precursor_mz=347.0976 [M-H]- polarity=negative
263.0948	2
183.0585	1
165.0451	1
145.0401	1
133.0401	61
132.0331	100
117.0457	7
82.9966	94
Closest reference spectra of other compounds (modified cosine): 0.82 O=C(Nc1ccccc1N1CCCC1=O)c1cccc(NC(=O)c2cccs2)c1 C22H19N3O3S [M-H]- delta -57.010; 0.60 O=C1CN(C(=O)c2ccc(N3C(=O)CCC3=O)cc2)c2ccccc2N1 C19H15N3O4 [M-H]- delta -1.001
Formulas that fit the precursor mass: C19H16N4OS (+1.1 ppm), C18H21ClN2OS (-4.1 ppm), C21H17ClN2O (+5.6 ppm), C12H17FN4O7 (-9.3 ppm); 99 CHNOPSFCl formulas within 10 ppm
Assigned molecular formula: C19H16N4OS
Write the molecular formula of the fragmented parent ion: C19H15N4OS-
Translate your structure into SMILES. O=C(Nc1ccccc1NCc1cn2ccccc2n1)c1cccs1
Library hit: N-{2-[({imidazo[1,2-a]pyridin-2-yl}methyl)amino]phenyl}thiophene-2-carboxamide
MS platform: Bruker timsTOF Pro 2
Energy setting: 60 eV
CCS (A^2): 184.2
